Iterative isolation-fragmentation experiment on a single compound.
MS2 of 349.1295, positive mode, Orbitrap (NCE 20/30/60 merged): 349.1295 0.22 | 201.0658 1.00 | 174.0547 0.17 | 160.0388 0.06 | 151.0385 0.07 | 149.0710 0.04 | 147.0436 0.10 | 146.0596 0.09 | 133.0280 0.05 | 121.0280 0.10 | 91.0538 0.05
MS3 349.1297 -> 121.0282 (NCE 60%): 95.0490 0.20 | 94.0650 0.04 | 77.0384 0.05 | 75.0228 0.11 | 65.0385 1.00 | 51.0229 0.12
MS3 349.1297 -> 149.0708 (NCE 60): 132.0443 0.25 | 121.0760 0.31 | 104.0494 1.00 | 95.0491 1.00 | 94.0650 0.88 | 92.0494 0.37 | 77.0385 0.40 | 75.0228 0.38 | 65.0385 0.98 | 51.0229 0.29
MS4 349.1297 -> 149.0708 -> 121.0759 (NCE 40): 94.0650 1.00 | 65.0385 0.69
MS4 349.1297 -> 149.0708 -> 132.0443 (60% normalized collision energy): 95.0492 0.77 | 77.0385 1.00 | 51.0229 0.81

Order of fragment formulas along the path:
C19H17N4O3+ -(C12H12N4O)-> C7H5O2+
C19H17N4O3+ -(C11H8N2O2)-> C8H9N2O+ -(CO)-> C7H9N2+
C19H17N4O3+ -(C11H8N2O2)-> C8H9N2O+ -(H3N)-> C8H6NO+
ADDUCT: [M+H]+
FORMULA: C19H16N4O3
SMILES: Cn1cc(Oc2ccccc2C(=O)Nc2ccc3c(c2)CC(=O)N3)cn1
